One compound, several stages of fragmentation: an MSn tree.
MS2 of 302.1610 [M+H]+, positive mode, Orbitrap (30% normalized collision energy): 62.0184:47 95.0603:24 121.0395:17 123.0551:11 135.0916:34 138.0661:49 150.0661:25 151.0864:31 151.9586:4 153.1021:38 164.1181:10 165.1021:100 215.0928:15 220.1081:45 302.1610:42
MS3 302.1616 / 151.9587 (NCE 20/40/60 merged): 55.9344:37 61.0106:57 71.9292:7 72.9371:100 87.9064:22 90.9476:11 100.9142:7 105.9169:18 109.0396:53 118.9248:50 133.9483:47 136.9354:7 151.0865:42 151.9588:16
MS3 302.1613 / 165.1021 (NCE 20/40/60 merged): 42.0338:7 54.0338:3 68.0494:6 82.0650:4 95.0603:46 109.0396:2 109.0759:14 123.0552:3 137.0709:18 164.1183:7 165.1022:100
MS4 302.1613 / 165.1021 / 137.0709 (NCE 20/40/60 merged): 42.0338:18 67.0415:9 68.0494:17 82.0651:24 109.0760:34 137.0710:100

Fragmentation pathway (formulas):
C15H20N5O2+, minus C6H7N3O gives C9H13N2O+, minus C2H4 gives C7H9N2O+
Formula: C15H19N5O2
Smiles: Cc1nnccc1C(=O)NCC1(c2cnn(C)c2)CCCO1
